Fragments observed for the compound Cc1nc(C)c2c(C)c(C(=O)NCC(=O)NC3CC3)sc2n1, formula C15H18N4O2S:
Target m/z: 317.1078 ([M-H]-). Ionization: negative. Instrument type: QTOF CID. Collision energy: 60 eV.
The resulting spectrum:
66.034 3 C4H4N-
82.029 3 C4H4NO-
115.031 2
116.050 2
119.062 6
131.060 3
143.061 9
149.017 4
162.025 7 C8H6N2S-
175.033 100 C9H7N2S-
177.049 36 C9H9N2S-
CCS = 181.0
